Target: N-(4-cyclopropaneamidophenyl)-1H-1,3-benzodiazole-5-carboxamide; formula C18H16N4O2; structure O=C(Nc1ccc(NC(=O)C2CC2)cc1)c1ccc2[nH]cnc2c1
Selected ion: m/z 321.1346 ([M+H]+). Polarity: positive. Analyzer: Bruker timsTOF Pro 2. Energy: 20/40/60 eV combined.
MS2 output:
321.1352 674
303.1249 52
253.1085 486
235.0974 35
145.0401 999
119.0608 229
117.0451 581
107.0606 71
92.0502 23
90.0342 113
